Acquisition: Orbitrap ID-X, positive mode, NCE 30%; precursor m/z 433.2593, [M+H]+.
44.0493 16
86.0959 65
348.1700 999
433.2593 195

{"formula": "C26H32N4O2", "precursor_ion": "C26H33N4O2+", "groups": "amide; lactam; benzene ring; imidazole", "smiles": "CCCCN1CC(c2nc3ccccc3n2CC(=O)N(c2ccccc2)C(C)C)CC1=O"}
